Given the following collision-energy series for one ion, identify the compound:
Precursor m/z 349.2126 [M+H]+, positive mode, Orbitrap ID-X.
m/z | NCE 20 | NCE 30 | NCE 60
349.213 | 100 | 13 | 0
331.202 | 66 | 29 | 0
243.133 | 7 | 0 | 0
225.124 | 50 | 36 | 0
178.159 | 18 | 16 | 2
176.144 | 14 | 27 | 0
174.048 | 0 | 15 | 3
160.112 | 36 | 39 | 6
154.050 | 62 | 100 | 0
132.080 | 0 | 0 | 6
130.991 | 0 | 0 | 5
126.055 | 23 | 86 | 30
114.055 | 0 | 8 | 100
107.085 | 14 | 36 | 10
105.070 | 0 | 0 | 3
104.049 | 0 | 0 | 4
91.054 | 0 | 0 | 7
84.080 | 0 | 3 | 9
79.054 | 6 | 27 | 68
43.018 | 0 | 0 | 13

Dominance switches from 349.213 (C19H29N2O4+) to 114.055 (C5H8NO2+) across the collision energy range.
{"fragments": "331.202 C19H27N2O3+, 225.124 C11H17N2O3+, 178.159 C12H20N+, 176.144 C12H18N+, 160.112 C11H14N+, 154.050 C7H8NO3+, 126.055 C6H8NO2+, 114.055 C5H8NO2+", "formula": "C19H28N2O4", "smiles": "Cc1cc(COCC(=O)N2CC(C)(C)OC3(CC4CCC3C4)C2)no1"}
